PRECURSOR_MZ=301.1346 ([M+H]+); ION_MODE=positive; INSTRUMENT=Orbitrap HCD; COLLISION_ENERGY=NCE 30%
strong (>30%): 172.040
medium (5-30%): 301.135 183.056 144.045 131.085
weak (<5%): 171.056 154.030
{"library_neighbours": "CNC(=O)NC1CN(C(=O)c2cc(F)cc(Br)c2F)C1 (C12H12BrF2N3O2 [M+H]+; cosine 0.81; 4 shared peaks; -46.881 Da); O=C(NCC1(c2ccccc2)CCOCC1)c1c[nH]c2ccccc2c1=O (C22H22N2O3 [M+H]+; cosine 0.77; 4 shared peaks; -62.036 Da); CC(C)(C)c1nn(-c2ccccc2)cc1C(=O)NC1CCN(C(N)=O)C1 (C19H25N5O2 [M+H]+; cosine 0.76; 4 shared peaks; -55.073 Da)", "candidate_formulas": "C17H17FN2O2 (-0.3 ppm), C19H21ClO (-2.6 ppm), C12H20F4N2S (-3.4 ppm); 19 CHNOPSFCl formulas within 5 ppm", "formula": "C17H17FN2O2", "precursor_ion": "C17H18FN2O2+", "smiles": "n1cc(OC)cc(F)c1C(=O)N1CCC(c2ccccc2)C1", "name": "3-fluoro-5-methoxy-2-(3-phenylpyrrolidine-1-carbonyl)pyridine"}
